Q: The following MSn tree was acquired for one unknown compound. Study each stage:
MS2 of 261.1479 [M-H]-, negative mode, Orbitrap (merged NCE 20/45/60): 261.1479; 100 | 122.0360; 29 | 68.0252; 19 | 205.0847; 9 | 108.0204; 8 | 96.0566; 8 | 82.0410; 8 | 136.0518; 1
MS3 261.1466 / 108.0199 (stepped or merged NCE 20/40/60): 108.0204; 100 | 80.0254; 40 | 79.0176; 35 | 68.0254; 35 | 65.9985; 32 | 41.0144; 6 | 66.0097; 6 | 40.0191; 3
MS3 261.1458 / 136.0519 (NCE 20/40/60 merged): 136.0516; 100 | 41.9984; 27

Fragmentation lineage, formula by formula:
C12H17N6O-, minus C8H15N3 gives C4H2N3O-
C12H17N6O-, minus C6H11N3 gives C6H6N3O-
Formula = C12H18N6O
Smiles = CC(C)(C)n1nc(C)cc1NC(=O)Cn1cncn1
